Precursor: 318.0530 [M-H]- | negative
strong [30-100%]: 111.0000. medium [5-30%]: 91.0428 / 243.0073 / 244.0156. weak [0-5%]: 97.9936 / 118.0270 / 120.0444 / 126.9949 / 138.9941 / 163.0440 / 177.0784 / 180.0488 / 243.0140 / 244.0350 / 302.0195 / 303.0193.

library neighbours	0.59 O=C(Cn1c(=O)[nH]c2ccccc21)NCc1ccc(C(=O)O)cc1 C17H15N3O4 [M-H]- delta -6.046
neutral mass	319.0611
candidate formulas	C16H14ClNO4 (-2.7 ppm), C12H18ClN3OS2 (+7.2 ppm), C22H9NO2 (-9.6 ppm); 73 CHNOPSFCl formulas within 10 ppm
formula	C16H14ClNO4
smiles	COC(=O)c1ccc(NC(=O)c2cc(Cl)ccc2OC)cc1
instrument	Bruker timsTOF Pro 2
collision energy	60 eV
ccs	176.6
